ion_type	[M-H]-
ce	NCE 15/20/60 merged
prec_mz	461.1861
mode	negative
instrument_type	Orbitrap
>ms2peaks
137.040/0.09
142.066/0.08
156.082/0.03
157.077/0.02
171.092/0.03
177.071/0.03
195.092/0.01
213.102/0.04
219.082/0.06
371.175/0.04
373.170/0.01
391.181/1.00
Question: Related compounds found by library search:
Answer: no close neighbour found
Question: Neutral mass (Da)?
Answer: 462.1930
Question: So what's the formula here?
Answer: C25H26F4N2O2
Question: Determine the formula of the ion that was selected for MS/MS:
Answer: C25H25F4N2O2-
Question: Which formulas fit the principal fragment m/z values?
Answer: 391.181 C22H23F4N2-, 171.092 C11H11N2-, 142.066 C10H8N-, 137.040 C8H6FO-
Question: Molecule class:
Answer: Aminoquinolines and derivatives
Question: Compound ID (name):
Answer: Mapracorat
Question: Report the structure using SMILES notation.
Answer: Cc1ccc2c(NCC(O)(CC(C)(C)c3cc(F)cc4c3OCC4)C(F)(F)F)cccc2n1
